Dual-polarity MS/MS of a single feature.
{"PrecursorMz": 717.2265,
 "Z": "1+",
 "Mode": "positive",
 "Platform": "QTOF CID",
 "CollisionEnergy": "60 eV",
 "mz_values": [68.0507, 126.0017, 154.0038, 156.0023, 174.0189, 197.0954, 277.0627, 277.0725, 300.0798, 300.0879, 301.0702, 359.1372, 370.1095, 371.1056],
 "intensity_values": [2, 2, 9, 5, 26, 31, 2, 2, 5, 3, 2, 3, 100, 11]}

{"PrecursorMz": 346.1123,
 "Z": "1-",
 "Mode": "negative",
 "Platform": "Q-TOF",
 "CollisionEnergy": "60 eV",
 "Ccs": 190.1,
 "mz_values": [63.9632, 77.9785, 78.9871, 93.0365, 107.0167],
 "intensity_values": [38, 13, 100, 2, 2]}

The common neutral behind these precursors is 347.1186 from 717.2265 as [2M+Na]+; 347.1196 from 346.1123 as [M-H]-.
What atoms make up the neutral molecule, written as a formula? C18H21NO4S. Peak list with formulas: from the [2M+Na]+ precursor, 370.1095 C18H21NNaO4S+. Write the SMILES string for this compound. CCS(=O)(=O)CC(=O)NC(C)c1ccc(Oc2ccccc2)cc1. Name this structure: 2-(ethanesulfonyl)-N-[1-(4-phenoxyphenyl)ethyl]acetamide.
